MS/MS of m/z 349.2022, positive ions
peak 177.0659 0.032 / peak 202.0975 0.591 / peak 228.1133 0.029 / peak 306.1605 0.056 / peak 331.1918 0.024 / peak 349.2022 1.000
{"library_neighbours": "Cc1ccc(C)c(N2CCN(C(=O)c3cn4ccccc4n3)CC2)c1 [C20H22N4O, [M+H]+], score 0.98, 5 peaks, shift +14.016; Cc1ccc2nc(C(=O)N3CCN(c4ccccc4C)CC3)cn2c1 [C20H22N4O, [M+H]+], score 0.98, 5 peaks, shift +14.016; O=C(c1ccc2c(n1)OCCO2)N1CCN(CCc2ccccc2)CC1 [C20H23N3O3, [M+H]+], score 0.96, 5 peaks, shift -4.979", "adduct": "[M+H]+", "neutral_mass": "348.1950", "formula": "C21H24N4O", "smiles": "c1cc(C)cc2nc(C(=O)N3CCN(c4cccc(C)c4C)CC3)cn12", "instrument": "Orbitrap ID-X", "collision_energy": "20% (normalized)"}
